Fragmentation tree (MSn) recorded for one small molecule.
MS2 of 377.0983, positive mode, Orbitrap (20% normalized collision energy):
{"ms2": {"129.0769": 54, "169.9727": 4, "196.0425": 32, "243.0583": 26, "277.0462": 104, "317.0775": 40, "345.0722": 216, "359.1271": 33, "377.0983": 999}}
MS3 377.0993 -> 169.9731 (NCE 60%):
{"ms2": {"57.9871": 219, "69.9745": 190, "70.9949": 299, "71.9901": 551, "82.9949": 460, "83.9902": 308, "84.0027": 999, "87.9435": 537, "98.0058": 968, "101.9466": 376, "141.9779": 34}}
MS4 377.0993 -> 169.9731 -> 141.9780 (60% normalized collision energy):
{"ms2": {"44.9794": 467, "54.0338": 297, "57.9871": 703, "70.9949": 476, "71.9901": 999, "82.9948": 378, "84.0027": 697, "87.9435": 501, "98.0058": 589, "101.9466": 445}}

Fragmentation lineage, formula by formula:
C18H21N2O3S2+ -(C12H17NO2)-> C6H4NOS2+ -(CO)-> C5H4NS2+
{"adduct": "[M+H]+", "formula": "C18H20N2O3S2", "smiles": "CCC(Sc1nc2c(c(=O)n1-c1ccc(C)cc1)SCC2)C(=O)OC"}
